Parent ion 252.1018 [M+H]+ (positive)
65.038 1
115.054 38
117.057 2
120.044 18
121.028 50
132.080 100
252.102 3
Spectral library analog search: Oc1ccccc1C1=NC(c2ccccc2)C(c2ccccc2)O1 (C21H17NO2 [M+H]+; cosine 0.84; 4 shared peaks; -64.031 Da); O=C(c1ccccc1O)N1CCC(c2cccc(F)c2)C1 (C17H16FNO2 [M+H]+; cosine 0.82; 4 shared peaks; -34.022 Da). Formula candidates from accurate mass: C16H13NO2 (-0.4 ppm), C8H15ClFN5O (-1.6 ppm), C11H14ClN5 (+3.0 ppm), C10H19Cl2N3 (-4.3 ppm), C13H14FNO3 (-5.0 ppm); 12 CHNOPSFCl formulas within 5 ppm. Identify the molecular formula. C16H13NO2. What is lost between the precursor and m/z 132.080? C7H4O2. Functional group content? phenol, benzene ring. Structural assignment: Oc1ccccc1C1=NC2c3ccccc3CC2O1. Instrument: Orbitrap ID-X. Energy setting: NCE 45.
